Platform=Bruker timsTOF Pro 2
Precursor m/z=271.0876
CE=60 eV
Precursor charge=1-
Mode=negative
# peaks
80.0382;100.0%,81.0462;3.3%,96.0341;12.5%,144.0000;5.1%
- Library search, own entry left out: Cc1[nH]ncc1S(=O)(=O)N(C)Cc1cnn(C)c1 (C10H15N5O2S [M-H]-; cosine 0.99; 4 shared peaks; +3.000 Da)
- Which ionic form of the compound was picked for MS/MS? [M-H]-
- Which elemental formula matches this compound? C10H16N4O3S
- Assign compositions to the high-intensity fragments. 144.0000 C4H4N2O2S-; 96.0341 C4H4N2O-; 81.0462 C4H5N2-; 80.0382 C4H4N2-
- SMILES: CC(=O)N1CCN(S(=O)(=O)c2cn[nH]c2C)CC1
